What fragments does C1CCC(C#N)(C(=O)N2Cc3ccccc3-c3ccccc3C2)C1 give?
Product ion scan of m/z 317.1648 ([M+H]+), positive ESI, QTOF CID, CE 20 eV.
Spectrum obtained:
# +++ (over 30%)
167.086 [C13H11+], 179.086 [C14H11+], 317.165 [C21H21N2O+]
# ++ (5 to 30%)
151.087 [C8H11N2O+], 194.097 [C14H12N+], 274.159 [C20H20N+]
# + (up to 5%)
81.070 [C6H9+], 123.092 [C7H11N2+]
Ion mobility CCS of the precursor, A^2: 176.5
